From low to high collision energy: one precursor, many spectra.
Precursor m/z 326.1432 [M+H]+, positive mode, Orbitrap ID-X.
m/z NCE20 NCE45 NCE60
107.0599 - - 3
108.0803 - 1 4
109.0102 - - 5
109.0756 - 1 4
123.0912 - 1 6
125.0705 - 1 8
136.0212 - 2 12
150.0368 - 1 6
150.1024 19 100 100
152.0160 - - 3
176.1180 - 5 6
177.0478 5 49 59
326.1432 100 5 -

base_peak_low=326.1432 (C17H20N5S+); base_peak_high=150.1024 (C8H12N3+)
FRAGMENTS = 177.0478 C9H9N2S+; 150.1024 C8H12N3+; 136.0212 C7H6NS+
FORMULA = C17H19N5S
SMILES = Cc1cc(C)nc(N2CCN(c3nsc4ccccc34)CC2)n1
